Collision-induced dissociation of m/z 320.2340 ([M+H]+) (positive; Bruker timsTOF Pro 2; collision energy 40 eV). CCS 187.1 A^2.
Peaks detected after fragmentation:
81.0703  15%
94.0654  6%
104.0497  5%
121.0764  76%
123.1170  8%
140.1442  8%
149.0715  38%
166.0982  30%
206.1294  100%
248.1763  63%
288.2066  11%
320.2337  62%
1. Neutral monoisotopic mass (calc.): 319.2260
2. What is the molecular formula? C18H29N3O2
3. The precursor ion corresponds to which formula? C18H30N3O2+
4. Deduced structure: CCC1(CC)C(NC(=O)C2CCn3cncc3C2)C(C)C1OC
